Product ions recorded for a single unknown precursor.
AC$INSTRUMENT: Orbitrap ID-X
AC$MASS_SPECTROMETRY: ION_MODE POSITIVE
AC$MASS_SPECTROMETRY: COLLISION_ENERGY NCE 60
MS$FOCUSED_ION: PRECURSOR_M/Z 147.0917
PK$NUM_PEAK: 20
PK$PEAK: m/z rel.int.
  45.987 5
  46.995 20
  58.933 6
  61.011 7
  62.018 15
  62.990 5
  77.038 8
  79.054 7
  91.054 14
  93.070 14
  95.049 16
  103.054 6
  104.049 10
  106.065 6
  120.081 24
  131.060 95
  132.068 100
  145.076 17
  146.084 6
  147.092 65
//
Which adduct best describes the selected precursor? [M+H]+
Determine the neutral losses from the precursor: CH3 (a methyl radical) to 132.068
Predicted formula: C9H10N2
Which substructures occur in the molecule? benzene ring, imidazole
Structure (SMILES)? c1nc2cc(C)c(C)cc2[nH]1
Assigned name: 5,6-Dimethylbenzimidazole
